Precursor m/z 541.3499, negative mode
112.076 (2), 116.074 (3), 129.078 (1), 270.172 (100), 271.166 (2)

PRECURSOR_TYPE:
[2M-H]-
Mass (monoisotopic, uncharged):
271.1784
Identify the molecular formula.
C14H25NO4
Label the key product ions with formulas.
270.172 C14H24NO4-
Which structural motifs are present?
carboxylic acid, amide
Structure, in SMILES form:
C1(C)CCCC(OCC(=O)NC(C(=O)O)C(C)C)C1
Instrument:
Bruker timsTOF Pro 2
CE:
stepped 20/40/60 eV
CCS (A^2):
231.2
